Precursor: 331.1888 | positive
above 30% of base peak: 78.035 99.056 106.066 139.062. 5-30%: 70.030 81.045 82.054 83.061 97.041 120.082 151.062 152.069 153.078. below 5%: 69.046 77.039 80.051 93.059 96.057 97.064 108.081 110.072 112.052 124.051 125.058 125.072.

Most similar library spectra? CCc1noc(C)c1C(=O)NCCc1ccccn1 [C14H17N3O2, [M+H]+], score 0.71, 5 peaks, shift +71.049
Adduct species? [M+H]+
neutral_monoisotopic_mass: 330.1804
Suggest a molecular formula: C16H22N6O2
Note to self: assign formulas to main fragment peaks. 139.062 C5H7N4O+; 106.066 C7H8N+; 78.035 C5H4N+
List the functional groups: amide; tertiary amine; pyridine
Report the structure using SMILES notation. CC(c1ccccn1)N1CCn2c(nn(CC(=O)N(C)C)c2=O)C1
MS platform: Bruker timsTOF Pro 2
Which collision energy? 60 eV
CCS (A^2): 172.4
